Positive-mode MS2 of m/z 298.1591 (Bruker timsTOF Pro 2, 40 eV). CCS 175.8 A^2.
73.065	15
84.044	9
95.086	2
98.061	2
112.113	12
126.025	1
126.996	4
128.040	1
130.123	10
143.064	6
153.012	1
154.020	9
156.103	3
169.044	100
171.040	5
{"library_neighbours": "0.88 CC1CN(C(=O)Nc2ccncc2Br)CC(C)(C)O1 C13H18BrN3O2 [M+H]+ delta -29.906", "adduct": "[M+H]+", "candidate_formulas": "C14H23N3O2S (+2.4 ppm), C13H25ClFNO3 (+3.8 ppm), C14H20FN3O3 (+9.9 ppm); 21 CHNOPSFCl formulas within 10 ppm", "formula": "C14H23N3O2S", "precursor_ion": "C14H24N3O2S+", "name": "2,2,6-trimethyl-N-[5-(propan-2-yl)-1,3-thiazol-2-yl]morpholine-4-carboxamide", "smiles": "CC1CN(C(=O)Nc2ncc(C(C)C)s2)CC(C)(C)O1"}
